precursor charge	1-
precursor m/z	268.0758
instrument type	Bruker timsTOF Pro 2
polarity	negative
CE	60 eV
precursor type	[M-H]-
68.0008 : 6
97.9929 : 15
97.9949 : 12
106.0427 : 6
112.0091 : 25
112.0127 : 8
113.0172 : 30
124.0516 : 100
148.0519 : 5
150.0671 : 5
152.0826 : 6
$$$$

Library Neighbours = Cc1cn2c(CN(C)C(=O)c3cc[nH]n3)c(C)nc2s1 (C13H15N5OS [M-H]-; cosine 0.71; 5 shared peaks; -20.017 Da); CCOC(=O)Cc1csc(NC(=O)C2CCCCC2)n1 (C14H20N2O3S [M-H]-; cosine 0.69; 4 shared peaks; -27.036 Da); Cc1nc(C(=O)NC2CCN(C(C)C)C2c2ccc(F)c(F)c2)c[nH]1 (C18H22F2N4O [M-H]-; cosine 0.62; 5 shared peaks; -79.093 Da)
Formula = C11H15N3O3S
Precursor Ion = C11H14N3O3S-
Fragments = 113.0172 C4H5N2S-, 97.9949 C3H2N2S-, 68.0008 C2N2O-
Rdbe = 6
Smiles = Cc1csc(NC(=O)CN2CCCC2C(=O)O)n1
